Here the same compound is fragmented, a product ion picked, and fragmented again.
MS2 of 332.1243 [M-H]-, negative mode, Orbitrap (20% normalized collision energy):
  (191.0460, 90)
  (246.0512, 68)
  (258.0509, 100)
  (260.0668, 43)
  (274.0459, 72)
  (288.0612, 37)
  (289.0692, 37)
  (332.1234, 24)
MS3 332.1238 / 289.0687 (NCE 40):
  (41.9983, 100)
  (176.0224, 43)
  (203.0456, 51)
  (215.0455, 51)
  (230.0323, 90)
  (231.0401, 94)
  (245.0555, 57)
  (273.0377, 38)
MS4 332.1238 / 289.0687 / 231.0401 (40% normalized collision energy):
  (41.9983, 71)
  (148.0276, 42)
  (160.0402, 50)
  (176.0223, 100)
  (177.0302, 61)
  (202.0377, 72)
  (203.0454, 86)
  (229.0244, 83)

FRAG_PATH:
C16H18N3O5-, minus C3H7 gives C13H11N3O5-, minus C2H4NO gives C11H7N2O4-
- Proposed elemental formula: C16H19N3O5
- Proposed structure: COC1=Cc2c(nc3n(c2=O)C(C)C(=O)NC3(O)C(C)C)OC=C1
